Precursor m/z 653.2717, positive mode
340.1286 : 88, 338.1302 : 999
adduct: [2M+Na]+
formula: C17H21N3OS
fragments: 338.1302 C17H21N3NaOS+
instrument: Bruker timsTOF Pro 2
collision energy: 20/40/60 eV combined
ccs: 258.4
